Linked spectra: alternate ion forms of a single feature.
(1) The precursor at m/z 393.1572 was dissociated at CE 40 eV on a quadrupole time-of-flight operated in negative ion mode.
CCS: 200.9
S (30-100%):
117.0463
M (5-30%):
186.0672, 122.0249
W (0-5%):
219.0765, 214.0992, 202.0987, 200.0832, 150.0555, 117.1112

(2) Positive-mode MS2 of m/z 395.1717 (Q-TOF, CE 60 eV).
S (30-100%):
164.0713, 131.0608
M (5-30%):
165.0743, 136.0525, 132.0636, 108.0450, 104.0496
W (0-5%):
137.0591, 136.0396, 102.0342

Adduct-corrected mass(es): 394.1645 from 393.1572 as [M-H]-, 394.1644 from 395.1717 as [M+H]+.
1. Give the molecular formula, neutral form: C21H22N4O4
2. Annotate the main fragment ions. from the [M-H]- precursor, 186.0672 C10H8N3O-; 122.0249 C6H4NO2-; 117.0463 C7H5N2-
3. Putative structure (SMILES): CCN(CC(=O)Nc1cccc(C#N)c1)CC(=O)Nc1ccc2c(c1)OCCO2
